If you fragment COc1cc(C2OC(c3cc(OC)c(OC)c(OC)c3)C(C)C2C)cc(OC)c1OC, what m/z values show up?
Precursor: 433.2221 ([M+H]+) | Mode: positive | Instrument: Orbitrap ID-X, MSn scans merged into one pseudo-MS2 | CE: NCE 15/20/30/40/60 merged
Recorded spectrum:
> 30 %:
181.086 [C10H13O3+] 201.091 [C13H13O2+] 216.115 [C14H16O2+] 247.133 [C15H19O3+] 265.144 [C15H21O4+]
5–30 %:
130.078 [C10H10+] 138.068 [C8H10O2+] 148.052 [C9H8O2+] 158.073 [C11H10O+] 166.063 [C9H10O3+] 169.086 [C9H13O3+] 173.096 [C12H13O+] 195.066 [C10H11O4+] 195.102 [C11H15O3+] 209.118 [C12H17O3+] 232.110 [C14H16O3+]
